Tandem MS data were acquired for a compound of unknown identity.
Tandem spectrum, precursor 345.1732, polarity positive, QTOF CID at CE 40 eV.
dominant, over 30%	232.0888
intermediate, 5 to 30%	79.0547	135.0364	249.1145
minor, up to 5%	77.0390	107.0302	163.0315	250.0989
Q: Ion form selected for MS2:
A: [M+H]+
Q: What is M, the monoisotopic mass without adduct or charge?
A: 344.1649
Q: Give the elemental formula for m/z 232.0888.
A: C12H11FN3O+
Q: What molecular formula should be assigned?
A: C18H21FN4O2
Q: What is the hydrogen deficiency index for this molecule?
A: 10
Q: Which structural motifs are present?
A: amide, alcohol, benzene ring, aryl fluoride
Q: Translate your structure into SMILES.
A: CC(C)c1nc(C(=O)NC2C=CC(CO)C2)nn1-c1cccc(F)c1
